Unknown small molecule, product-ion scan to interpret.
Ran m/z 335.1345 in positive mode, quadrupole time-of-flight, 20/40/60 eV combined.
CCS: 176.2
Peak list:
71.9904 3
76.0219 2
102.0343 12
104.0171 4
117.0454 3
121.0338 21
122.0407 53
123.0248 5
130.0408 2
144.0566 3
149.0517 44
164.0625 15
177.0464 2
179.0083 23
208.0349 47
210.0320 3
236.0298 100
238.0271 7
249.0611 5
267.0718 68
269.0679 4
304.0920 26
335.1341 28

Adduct [M+H]+ -> M = 335.1345 - 1.0073 = 334.1272 Da
Mass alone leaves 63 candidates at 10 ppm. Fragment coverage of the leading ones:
C11H14F4N8 -1.6 ppm, 83%
C16H19FN4OS +2.6 ppm, 98%
C14H21F2N2O3P +4.3 ppm, 96%
C13H17F3N4O3 +5.8 ppm, 95%
Fragments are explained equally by C16H19FN4OS and C14H21F2N2O3P; identified formula C16H19FN4OS (+2.6 ppm, RDBE 9).
MS2 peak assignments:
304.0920 C15H15FN3OS+, loss of methylamine (CH5N)
267.0718 C11H12FN4OS+, loss of C5H8
236.0298 C10H7FN3OS+, loss of C6H13N
208.0349 C9H7FN3S+, loss of C7H13NO
179.0083 C8H4FN2S+, loss of C8H16N2O
Substructure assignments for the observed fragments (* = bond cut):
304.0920 *C(=O)CSc1nnc(-c2ccccc2F)n1C1CCCC1
267.0718 *n1c(SCC(=O)NC)nnc1-c1ccccc1F
236.0298 *C(=O)CSc1nnc(-c2ccccc2F)n1*
208.0349 *CSc1nnc(-c2ccccc2F)n1*
All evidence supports C16H19FN4OS with the connectivity CNC(=O)CSc1nnc(-c2ccccc2F)n1C1CCCC1.
